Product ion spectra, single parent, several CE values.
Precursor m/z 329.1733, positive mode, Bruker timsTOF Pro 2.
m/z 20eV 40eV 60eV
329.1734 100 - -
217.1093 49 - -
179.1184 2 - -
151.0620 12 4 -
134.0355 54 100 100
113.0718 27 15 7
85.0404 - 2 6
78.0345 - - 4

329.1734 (C16H21N6O2+) dominates at low energy and 134.0355 (C6H4N3O+) at high energy.
Question: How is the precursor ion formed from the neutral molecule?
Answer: [M+H]+
Question: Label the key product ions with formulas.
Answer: 217.1093 C11H13N4O+; 151.0620 C6H7N4O+; 134.0355 C6H4N3O+; 113.0718 C5H9N2O+
Question: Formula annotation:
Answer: C16H20N6O2
Question: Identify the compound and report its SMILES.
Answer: O=C(NC1CCCC1Oc1cnn(CC)c1)c1cnn(C)c1C#N
Question: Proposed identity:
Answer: 5-cyano-N-[(1S,2R)-2-[(1-ethyl-1H-pyrazol-4-yl)oxy]cyclopentyl]-1-methyl-1H-pyrazole-4-carboxamide
